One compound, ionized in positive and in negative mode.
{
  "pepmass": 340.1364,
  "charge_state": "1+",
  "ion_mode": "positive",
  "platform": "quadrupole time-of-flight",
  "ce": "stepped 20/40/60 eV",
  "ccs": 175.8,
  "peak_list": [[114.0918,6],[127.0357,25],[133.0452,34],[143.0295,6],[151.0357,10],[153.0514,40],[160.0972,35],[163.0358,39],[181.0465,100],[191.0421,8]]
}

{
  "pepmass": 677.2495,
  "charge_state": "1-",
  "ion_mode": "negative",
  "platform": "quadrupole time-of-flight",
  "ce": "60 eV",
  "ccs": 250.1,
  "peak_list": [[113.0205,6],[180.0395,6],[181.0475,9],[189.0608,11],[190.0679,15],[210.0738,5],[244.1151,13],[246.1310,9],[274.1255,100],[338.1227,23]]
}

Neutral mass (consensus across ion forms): 339.1291 from 340.1364 as [M+H]+, 339.1284 from 677.2495 as [2M-H]-
{"formula": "C17H19F2NO4", "fragments": "from the [2M-H]- precursor, 210.0738 C11H10F2NO-; 190.0679 C11H9FNO-; 181.0475 C10H7F2O-; 180.0395 C10H6F2O-", "smiles": "C(C(=O)O)N(C(=O)C1CC1c1ccc(F)cc1F)C1CCOCC1", "name": "2-{1-[2-(2,4-difluorophenyl)cyclopropyl]-N-(oxan-4-yl)formamido}acetic acid"}
